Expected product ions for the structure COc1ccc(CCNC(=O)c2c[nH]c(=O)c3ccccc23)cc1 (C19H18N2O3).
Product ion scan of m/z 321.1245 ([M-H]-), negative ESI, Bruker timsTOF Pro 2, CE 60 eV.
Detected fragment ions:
#	ProductMz	norm. int.
1	116.0510	11
2	143.0372	18
3	144.0456	100
4	169.0394	7
5	185.0341	3
6	197.0331	7
7	199.0511	65
Ion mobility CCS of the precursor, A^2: 181.4
